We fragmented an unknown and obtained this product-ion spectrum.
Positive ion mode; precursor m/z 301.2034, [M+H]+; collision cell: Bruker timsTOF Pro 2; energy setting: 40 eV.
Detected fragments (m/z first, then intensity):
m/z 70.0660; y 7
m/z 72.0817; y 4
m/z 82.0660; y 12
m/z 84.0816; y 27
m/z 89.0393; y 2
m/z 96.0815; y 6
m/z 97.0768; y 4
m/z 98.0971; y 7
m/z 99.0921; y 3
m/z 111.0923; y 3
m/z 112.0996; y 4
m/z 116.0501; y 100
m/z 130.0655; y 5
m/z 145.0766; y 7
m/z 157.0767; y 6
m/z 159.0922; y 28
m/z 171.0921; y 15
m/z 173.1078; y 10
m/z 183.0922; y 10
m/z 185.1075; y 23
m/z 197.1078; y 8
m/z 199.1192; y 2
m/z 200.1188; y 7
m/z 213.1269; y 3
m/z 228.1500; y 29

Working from [M+H]+: M = 301.2034 - 1.0073 = 300.1961 Da.
Tolerance 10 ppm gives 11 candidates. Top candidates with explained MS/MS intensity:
C14H25FN4O2 -0.1 ppm, 8%
C17H24N4O +3.7 ppm, 84%
C12H24F4N4 +8.0 ppm, 14%
C10H21FN10 +8.8 ppm, 40%
Preferred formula C17H24N4O -- +3.7 ppm, RDBE 8, strongest fragment support.
Subformula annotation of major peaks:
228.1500 C14H18N3+, loss of C3H7NO
185.1075 C12H13N2+, loss of C5H12N2O
183.0922 C12H11N2+, loss of C5H14N2O
173.1078 C11H13N2+, loss of C6H12N2O
171.0921 C11H11N2+, loss of C6H14N2O
159.0922 C10H11N2+, loss of C7H14N2O
116.0501 C8H6N+, loss of C9H19N3O
84.0816 C5H10N+, loss of C12H15N3O
82.0660 C5H8N+, loss of C12H17N3O
Here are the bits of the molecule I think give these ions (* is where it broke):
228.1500 *CN1CCCN(Cc2cccc(C#N)c2)CC1
116.0501 *Cc1cccc(C#N)c1
In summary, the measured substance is CN(C)C(=O)CN1CCCN(Cc2cccc(C#N)c2)CC1, of composition C17H24N4O.
